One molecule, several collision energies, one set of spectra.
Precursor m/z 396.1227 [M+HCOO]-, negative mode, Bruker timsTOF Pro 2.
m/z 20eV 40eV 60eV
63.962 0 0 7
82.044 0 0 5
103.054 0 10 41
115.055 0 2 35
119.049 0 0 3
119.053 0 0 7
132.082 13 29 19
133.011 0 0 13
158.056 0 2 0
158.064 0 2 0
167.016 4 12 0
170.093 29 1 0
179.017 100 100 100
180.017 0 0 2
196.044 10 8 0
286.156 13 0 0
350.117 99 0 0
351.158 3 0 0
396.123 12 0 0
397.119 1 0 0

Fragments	350.117 C16H20N3O4S-, 286.156 C16H20N3O2-, 196.044 C9H10NO2S-, 179.017 C9H7O2S-, 170.093 C7H12N3O2-, 167.016 C8H7O2S-, 133.011 C8H5S-, 132.082 C9H10N-
Formula	C16H21N3O4S
Name	3-[(1,1-dioxo-2,3-dihydro-1lambda6-benzothiophen-3-yl)methyl]-1-(1-methyl-2-oxopiperidin-3-yl)urea
Smiles	CN1CCCC(NC(=O)NCC2CS(=O)(=O)c3ccccc32)C1=O
